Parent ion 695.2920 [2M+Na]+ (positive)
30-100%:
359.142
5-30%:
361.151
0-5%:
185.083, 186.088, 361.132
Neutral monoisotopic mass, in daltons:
336.1508
MolecularFormula:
C17H24N2O3S
Can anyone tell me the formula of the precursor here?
C34H48N4NaO6S2+
MS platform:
Bruker timsTOF Pro 2
CE:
40 eV
Collision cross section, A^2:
258.3
